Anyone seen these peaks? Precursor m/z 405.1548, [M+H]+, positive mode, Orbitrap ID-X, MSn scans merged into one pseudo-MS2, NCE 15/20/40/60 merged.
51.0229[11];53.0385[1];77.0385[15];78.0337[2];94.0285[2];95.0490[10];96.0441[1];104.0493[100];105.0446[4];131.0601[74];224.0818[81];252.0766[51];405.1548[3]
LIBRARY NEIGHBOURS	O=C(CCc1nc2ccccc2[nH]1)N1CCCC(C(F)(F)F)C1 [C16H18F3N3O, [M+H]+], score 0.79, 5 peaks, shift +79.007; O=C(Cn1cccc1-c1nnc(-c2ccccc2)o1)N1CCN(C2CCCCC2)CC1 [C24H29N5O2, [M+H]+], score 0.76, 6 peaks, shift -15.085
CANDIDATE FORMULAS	C18H24F3N2O3P (-0.3 ppm), C22H20N4O4 (-2.3 ppm), C14H22ClFN8O3 (-3.0 ppm), C11H21F4N8O2P (+3.5 ppm); 79 CHNOPSFCl formulas within 5 ppm
FORMULA	C22H20N4O4
FRAGMENTS	252.0766 C14H10N3O2+, 224.0818 C13H10N3O+, 105.0446 C6H5N2+, 104.0493 C7H6N+, 95.0490 C6H7O+, 77.0385 C6H5+, 51.0229 C4H3+
DIAGNOSTIC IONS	77.0385 = phenyl
NAME	N-(2,5-dimethoxyphenyl)-2-[2-(5-phenyl-1,3,4-oxadiazol-2-yl)-1H-pyrrol-1-yl]acetamide
SMILES	COc1ccc(OC)c(NC(=O)Cn2cccc2-c2nnc(-c3ccccc3)o2)c1
